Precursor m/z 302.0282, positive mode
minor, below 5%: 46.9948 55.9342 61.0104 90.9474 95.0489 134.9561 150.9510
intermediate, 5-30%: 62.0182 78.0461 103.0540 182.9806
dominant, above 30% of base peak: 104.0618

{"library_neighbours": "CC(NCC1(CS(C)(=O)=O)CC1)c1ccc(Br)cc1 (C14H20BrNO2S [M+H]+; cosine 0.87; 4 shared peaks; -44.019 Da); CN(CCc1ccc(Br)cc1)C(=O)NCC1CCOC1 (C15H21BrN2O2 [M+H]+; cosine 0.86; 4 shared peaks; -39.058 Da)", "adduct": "[M+H]+", "neutral_mass": "301.0215", "formula": "C14H12BrN3", "precursor_ion": "C14H13BrN3+", "fragments": "182.9806 C8H8Br+; 104.0618 C8H8+; 103.0540 C8H7+; 78.0461 C6H6+", "groups": "nitrile, benzene ring, pyridine, aryl bromide", "smiles": "c1(NCCc2ccc(Br)cc2)ncccc1C#N", "name": "2-{[2-(4-bromophenyl)ethyl]amino}pyridine-3-carbonitrile", "instrument": "Orbitrap ID-X", "collision_energy": "NCE 60%"}
